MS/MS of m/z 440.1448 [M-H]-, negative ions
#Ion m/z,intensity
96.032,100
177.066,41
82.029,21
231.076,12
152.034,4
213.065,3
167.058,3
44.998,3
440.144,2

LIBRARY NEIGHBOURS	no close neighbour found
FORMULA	C22H23N3O7
FRAGMENTS	231.076 C12H11N2O3-, 213.065 C12H9N2O2-, 177.066 C9H9N2O2-, 167.058 C8H9NO3-, 96.032 C4H4N2O-, 82.029 C4H4NO-
SMILES	COc1cc(NC(=O)C2C3C=CC4(CN(c5cc(C)on5)C(=O)C24)O3)cc(OC)c1OC
INSTRUMENT	Orbitrap ID-X
COLLISION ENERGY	NCE 20/30/60 merged
